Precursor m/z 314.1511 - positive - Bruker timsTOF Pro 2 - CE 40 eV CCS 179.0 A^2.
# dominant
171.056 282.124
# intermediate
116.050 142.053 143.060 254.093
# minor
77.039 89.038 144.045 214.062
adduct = [M+H]+
neutral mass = 313.1426
fragments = 282.124 C16H16N3O2+; 254.093 C14H12N3O2+; 214.062 C11H8N3O2+; 171.056 C10H7N2O+; 143.060 C9H7N2+; 142.053 C9H6N2+
formula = C17H19N3O3
rdbe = 10
smiles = COC(=O)c1cc(C(=O)NCC2CCC2)n(-c2ccccc2)n1
